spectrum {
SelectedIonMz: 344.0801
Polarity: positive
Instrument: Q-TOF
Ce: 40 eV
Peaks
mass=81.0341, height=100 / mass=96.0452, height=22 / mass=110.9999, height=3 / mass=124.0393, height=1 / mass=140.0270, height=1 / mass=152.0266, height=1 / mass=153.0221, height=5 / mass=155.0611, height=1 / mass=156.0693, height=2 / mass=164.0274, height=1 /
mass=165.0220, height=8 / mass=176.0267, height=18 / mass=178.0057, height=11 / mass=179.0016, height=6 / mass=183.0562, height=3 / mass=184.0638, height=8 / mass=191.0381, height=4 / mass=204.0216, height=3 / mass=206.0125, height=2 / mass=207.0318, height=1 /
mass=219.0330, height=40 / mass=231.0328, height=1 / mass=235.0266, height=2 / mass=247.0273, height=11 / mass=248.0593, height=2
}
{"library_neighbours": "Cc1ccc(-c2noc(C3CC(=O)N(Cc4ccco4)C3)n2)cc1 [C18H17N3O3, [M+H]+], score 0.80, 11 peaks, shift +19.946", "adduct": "[M+H]+", "candidate_formulas": "C10H20Cl2N5O2P (-1.0 ppm), C17H14ClN3O3 (+1.3 ppm), C15H19ClNO4P (-3.5 ppm), C16H19Cl2NO3 (-4.0 ppm), C8H19ClN7O2PS (-5.5 ppm); 94 CHNOPSFCl formulas within 10 ppm", "formula": "C17H14ClN3O3", "fragments": "247.0273 C12H8ClN2O2+, 219.0330 C11H8ClN2O+, 179.0016 C8H4ClN2O+, 178.0057 C9H5ClNO+, 165.0220 C8H6ClN2+, 153.0221 C7H6ClN2+, 96.0452 C5H6NO+, 81.0341 C5H5O+", "smiles": "c1(CN2CC(c3nc(-c4cccc(Cl)c4)no3)CC2=O)ccco1"}
